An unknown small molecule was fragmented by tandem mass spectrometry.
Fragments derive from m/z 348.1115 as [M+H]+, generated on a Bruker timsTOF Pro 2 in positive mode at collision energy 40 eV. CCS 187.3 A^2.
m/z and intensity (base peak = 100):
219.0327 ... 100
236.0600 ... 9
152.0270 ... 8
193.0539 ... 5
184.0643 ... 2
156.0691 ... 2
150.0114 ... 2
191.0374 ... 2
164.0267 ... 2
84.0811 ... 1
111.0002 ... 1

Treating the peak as [M+H]+ leaves a neutral of 348.1115 - 1.0073 = 347.1042 Da.
Even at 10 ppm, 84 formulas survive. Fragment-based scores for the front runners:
C12H15F2N5O5 +0.3 ppm, 100%
C17H18ClN3O3 +1.6 ppm, 100%
C16H18N3O4P +2.1 ppm, 100%
C15H17N5O3S -2.8 ppm, 100%
Fragment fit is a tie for C17H18ClN3O3 and C12H15F2N5O5. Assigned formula C17H18ClN3O3 (+1.6 ppm, RDBE 10).
Taking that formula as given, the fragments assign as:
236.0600 C11H11ClN3O+, loss of C6H8O2
219.0327 C11H8ClN2O+, loss of C6H11NO2
193.0539 C10H10ClN2+, loss of C7H9NO3
Formula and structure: C17H18ClN3O3; Cc1c(C(=O)NC(C)(C(=O)O)C2CC2)cnn1-c1cccc(Cl)c1
